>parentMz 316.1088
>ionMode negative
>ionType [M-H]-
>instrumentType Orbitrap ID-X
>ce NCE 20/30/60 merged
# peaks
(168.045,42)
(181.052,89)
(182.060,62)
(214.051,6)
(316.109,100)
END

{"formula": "C19H15N3O2", "smiles": "O=C(CN1C(=O)c2cccc3cccc1c23)NCc1cccnc1"}
